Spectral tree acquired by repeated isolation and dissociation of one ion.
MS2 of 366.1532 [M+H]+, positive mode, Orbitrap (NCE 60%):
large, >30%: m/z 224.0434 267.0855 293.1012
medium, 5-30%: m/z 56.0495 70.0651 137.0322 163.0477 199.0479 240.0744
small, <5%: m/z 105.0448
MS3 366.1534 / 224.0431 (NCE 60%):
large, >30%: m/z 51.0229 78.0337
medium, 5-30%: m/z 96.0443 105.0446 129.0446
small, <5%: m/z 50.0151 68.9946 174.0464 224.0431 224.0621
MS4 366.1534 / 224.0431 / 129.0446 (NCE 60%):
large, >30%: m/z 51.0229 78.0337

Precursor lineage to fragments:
C17H19F3N5O+, minus C7H14N2O gives C10H5F3N3+
Empirical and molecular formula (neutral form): C17H18F3N5O. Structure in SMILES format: FC(F)(F)c1cc(N2CCN(C3COC3)CC2)nc(-c2cccnc2)n1.
